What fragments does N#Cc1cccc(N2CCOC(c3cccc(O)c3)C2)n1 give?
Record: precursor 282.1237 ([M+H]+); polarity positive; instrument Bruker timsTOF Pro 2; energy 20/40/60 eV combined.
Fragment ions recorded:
strong (>30%): 146.0719 [C8H8N3+] 282.1242 [C16H16N3O2+]
medium (5-30%): 91.0551 [C7H7+] 103.0298 [C6H3N2+] 115.0548 [C9H7+] 119.0609 [C7H7N2+] 120.0565 [C6H6N3+] 127.0548 [C10H7+] 144.0564 [C8H6N3+] 145.0648 [C10H9O+] 174.0667 [C9H8N3O+] 264.1138 [C16H14N3O+]
weak (<5%): 76.0188 [C5H2N+] 107.0497 [C7H7O+]
Ion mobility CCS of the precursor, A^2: 161.6
